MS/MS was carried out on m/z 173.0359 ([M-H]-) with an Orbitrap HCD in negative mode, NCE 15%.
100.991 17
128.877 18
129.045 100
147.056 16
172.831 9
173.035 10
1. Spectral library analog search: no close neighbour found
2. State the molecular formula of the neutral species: C9H6N2O2
3. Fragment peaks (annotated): 129.045 C8H5N2-
